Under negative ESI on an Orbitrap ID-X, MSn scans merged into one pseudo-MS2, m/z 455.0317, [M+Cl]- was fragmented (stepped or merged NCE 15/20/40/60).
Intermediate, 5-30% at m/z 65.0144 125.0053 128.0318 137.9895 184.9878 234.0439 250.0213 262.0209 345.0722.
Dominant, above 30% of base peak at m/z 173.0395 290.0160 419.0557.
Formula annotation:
C19H15ClF2N4OS
Ion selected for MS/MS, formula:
C19H15Cl2F2N4OS-
Neutral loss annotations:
ClH (hydrogen chloride) to 419.0557
Q: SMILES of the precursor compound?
O=C(CSc1cc(NCc2ccc(Cl)cc2)ncn1)Nc1cc(F)ccc1F
